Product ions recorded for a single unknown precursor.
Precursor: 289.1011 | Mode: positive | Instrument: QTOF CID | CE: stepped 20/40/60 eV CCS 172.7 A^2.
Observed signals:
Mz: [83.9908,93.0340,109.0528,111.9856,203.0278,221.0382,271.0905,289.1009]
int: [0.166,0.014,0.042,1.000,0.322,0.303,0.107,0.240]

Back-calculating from [M+H]+, 289.1011 - 1.0073 yields a neutral mass of 288.0938 Da.
Elemental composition C15H16N2O2S (+2.0 ppm, RDBE 9), picked from 43 formulas within 10 ppm.
Identify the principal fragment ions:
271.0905 C15H15N2OS+, loss of water (H2O)
221.0382 C10H9N2O2S+, loss of C5H8
203.0278 C10H7N2OS+, loss of C5H10O
111.9856 C4H2NOS+, loss of C11H15NO
83.9908 C3H2NS+, loss of C12H15NO2
The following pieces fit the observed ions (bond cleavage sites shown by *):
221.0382 *Oc1ccc(NC(=O)c2cscn2)cc1
203.0278 *c1ccc(NC(=O)c2cscn2)cc1
111.9856 *C(=O)c1cscn1
83.9908 *c1cscn1
The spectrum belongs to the C15H16N2O2S compound O=C(Nc1ccc(OC2CCCC2)cc1)c1cscn1.
